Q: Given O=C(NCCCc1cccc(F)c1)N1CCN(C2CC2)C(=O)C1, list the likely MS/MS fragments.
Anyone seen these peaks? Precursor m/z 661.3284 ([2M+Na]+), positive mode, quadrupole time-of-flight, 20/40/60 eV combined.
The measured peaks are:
    342.1594  999 C17H22FN3NaO2+
    113.1071  272 C6H13N2+
    141.1035  50 C7H13N2O+
